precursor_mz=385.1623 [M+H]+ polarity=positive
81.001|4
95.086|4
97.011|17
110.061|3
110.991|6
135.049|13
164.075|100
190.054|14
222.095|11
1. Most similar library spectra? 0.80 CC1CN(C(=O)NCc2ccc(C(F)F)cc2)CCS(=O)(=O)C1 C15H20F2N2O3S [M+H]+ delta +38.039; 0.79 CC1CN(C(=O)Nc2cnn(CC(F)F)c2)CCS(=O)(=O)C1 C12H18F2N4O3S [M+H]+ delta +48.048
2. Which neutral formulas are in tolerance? C18H26ClFN4S (-0.1 ppm), C18H25F5OS (+1.0 ppm), C18H28N2O3S2 (+2.3 ppm), C22H24O6 (-5.9 ppm), C16H30Cl2N2O4 (-8.4 ppm); 105 CHNOPSFCl formulas within 10 ppm
3. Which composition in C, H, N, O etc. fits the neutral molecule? C18H28N2O3S2
4. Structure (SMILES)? CC1CN(C(=O)NCC2(c3cccs3)CCCCC2)CCS(=O)(=O)C1
5. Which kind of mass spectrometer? Bruker timsTOF Pro 2
6. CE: 40 eV
7. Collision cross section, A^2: 184.4
